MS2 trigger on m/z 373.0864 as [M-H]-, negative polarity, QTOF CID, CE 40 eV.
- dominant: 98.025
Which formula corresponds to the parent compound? C18H18N2O5S
Degree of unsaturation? 11
Which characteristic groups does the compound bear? imide; methoxy; aniline nitrogen; sulfonamide; benzene ring
2D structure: COc1ccc(S(=O)(=O)Nc2ccc(CN3C(=O)CCC3=O)cc2)cc1
